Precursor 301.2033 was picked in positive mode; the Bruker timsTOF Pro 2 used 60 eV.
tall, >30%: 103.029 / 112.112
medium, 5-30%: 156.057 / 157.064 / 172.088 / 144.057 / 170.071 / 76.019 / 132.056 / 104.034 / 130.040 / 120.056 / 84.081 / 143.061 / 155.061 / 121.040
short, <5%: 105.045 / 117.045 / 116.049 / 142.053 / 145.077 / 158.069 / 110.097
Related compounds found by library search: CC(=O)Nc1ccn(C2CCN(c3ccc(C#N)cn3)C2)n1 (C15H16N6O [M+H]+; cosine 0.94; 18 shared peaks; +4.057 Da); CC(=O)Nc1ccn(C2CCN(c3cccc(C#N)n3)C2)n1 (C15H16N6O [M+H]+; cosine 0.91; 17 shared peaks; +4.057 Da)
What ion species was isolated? [M+H]+
Molecule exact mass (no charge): 300.1950
Formulas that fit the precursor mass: C14H25FN4O2 (-0.4 ppm), C17H24N4O (+3.4 ppm), C11H26F2N4O3 (-4.2 ppm); 11 CHNOPSFCl formulas within 10 ppm
Formula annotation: C17H24N4O
Formula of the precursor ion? C17H25N4O+
Diagnostic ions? 84.081 = tetrahydropyridinium (piperidine type)
Report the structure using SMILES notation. N#Cc1ccc(N2CCC(OCCN3CCCCC3)C2)nc1
